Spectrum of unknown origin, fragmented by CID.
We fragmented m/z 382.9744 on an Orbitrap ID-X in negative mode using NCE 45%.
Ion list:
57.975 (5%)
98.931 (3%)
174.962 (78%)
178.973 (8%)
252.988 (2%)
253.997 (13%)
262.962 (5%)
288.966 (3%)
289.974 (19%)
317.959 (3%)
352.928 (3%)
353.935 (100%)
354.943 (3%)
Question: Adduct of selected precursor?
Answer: [M-H]-
Question: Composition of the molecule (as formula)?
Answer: C15H13ClN2O2S3
Question: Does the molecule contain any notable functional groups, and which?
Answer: aniline nitrogen; sulfonamide; thioether; benzene ring; thiazole; aryl chloride
Question: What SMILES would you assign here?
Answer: CCSc1nc2ccc(NS(=O)(=O)c3ccccc3Cl)cc2s1
Question: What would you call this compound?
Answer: 2-CHLORO-N-[2-(ETHYLSULFANYL)-1,3-BENZOTHIAZOL-6-YL]BENZENE-1-SULFONAMIDE
